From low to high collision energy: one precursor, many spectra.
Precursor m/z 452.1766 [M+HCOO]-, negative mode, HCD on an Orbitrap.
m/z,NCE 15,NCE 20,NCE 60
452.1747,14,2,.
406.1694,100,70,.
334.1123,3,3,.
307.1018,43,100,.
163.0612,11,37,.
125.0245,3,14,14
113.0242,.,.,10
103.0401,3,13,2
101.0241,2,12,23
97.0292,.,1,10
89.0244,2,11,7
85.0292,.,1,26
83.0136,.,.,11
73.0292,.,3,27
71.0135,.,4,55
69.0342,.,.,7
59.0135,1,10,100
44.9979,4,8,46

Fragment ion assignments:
163.0612 C6H11O5-, 125.0245 C6H5O3-, 103.0401 C4H7O3-, 101.0241 C4H5O3-, 97.0292 C5H5O2-, 89.0244 C3H5O3-, 85.0292 C4H5O2-, 83.0136 C4H3O2-
MolecularFormula:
C17H29NO10
SMILES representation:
CC(C)C(C#N)OC1OC(COC2OC(C)C(O)C(O)C2O)C(O)C(O)C1O
